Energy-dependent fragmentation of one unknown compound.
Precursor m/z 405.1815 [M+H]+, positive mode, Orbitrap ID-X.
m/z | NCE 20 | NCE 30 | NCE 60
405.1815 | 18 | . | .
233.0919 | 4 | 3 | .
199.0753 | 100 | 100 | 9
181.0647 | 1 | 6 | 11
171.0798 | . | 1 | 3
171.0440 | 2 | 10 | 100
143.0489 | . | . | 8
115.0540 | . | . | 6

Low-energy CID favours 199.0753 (C13H11O2+), whereas high-energy CID favours 171.0440 (C11H7O2+).
- What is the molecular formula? C24H24N2O4
- SMILES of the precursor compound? c1(N2CCCC2=O)ccc(NC(=O)c2c(OCC)ccc3ccccc23)cc1OC
